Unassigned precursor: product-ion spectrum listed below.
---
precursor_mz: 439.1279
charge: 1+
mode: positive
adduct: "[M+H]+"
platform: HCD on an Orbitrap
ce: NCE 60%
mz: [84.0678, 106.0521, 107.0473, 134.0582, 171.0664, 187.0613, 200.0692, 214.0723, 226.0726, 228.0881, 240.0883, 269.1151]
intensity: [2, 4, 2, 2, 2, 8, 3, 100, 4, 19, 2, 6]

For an [M+H]+ ion, the uncharged species has mass 439.1279 - 1.0073 = 438.1206 Da.
Candidates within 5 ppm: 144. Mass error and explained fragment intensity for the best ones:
C20H19N6O4P +0.2 ppm, 100%
C21H19ClN6O3 -0.2 ppm, 100%
C18H22N4O7S -0.7 ppm, 100%
The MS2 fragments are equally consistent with C21H19ClN6O3 and with C20H19N6O4P; C21H19ClN6O3 is the formula (-0.2 ppm, RDBE 15).
Annotated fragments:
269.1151 C13H13N6O+, loss of C8H7ClO2
228.0881 C11H10N5O+, loss of C10H10ClNO2
226.0726 C11H8N5O+, loss of C10H12ClNO2
214.0723 C10H8N5O+, loss of C11H12ClNO2
187.0613 C9H7N4O+, loss of C12H13ClN2O2
106.0521 C6H6N2+, loss of C15H14ClN4O3
Fragmentation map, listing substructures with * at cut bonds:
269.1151 *N1CCN(c2ccc3nnc(-c4ccco4)n3n2)CC1
187.0613 *c1ccc2nnc(-c3ccco3)n2n1
Verdict: O=C(COc1ccc(Cl)cc1)N1CCN(c2ccc3nnc(-c4ccco4)n3n2)CC1 (formula C21H19ClN6O3).
